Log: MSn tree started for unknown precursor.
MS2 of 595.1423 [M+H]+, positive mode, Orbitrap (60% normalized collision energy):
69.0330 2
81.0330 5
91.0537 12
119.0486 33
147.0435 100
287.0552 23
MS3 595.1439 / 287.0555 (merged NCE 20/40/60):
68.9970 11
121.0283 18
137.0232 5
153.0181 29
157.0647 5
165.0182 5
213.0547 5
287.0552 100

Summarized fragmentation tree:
C30H27O13+, minus C15H16O7 gives C15H11O6+
1. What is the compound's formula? C30H26O13
2. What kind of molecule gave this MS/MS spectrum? Flavonoid glycosides
3. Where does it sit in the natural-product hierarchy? Shikimates and Phenylpropanoids / Flavonoids
4. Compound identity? Tiliroside
5. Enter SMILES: O=C(C=Cc1ccc(O)cc1)OCC1OC(Oc2c(-c3ccc(O)cc3)oc3cc(O)cc(O)c3c2=O)C(O)C(O)C1O
